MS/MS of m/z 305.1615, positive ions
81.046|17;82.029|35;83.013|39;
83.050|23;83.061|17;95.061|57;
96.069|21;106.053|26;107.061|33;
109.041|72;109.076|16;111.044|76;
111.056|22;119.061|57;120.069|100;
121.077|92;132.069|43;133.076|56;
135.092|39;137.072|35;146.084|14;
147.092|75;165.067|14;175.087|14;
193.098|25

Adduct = [M+H]+
Formula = C15H20N4O3
Precursor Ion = C15H21N4O3+
Rdbe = 8
Groups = amide, imidazole
Smiles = CN(Cc1ccon1)C(=O)C1CCCOC1c1nccn1C
Name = (2R,3R)-N-methyl-2-(1-methyl-1H-imidazol-2-yl)-N-[(1,2-oxazol-3-yl)methyl]oxane-3-carboxamide
Instrument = Bruker timsTOF Pro 2
Collision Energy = 60 eV
Ccs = 163.5
